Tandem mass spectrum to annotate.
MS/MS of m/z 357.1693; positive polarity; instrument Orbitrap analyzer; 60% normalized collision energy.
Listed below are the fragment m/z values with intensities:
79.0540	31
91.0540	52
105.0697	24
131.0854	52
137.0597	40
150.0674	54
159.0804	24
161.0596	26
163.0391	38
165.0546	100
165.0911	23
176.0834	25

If [M+H]+ is correct, the neutral compound is 357.1693 - 1.0073 = 356.1620 Da.
31 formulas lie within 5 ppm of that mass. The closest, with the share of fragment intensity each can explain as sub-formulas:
C19H26F2O2S -0.4 ppm, 100%
C21H24O5 -1.0 ppm, 100%
C18H25FO6 -4.2 ppm, 100%
Tie-break: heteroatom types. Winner C21H24O5 (-1.0 ppm, RDBE 10); runner-up C18H25FO6 needs more element kinds.
How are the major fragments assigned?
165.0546 C9H9O3+, loss of C12H16O2
163.0391 C9H7O3+, loss of C12H18O2
150.0674 C9H10O2+, loss of C12H15O3
137.0597 C8H9O2+, loss of C13H16O3
131.0854 C10H11+, loss of C11H14O5
91.0540 C7H7+, loss of C14H18O5; benzyl/tropylium
79.0540 C6H7+, loss of C15H18O5
Taken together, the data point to Carinatone (C21H24O5; C(=C)Cc1cc(OC)c(O)c(C(C)C(=O)c2ccc(OC)c(OC)c2)c1).
Stereochemistry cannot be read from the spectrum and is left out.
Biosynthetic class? Shikimates and Phenylpropanoids; Lignans; Neolignans
